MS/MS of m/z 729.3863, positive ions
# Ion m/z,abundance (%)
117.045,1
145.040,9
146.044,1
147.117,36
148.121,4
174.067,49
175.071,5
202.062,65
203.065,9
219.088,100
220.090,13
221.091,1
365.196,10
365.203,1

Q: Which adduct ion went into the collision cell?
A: [2M+H]+
Q: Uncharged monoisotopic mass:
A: 364.1899
Q: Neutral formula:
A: C21H24N4O2
Q: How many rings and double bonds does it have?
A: 12
Q: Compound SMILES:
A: CCCc1ccc(C(C)N(CC(N)=O)C(=O)c2ccc3cc[nH]c3n2)cc1
Q: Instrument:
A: Bruker timsTOF Pro 2
Q: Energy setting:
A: stepped 20/40/60 eV
Q: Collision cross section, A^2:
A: 268.4
